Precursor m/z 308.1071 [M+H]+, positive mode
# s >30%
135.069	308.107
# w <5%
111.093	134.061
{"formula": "C14H17N3O3S", "groups": "aniline nitrogen, sulfonamide, benzene ring, imidazole", "name": "4-{[1-(propan-2-yl)-1H-imidazol-4-yl]sulfonyl}-3,4-dihydro-2H-1,4-benzoxazine", "smiles": "n1cn(C(C)C)cc1S(=O)(=O)N1CCOc2ccccc21", "instrument": "Bruker timsTOF Pro 2", "collision_energy": "20 eV", "ccs": "165.5"}
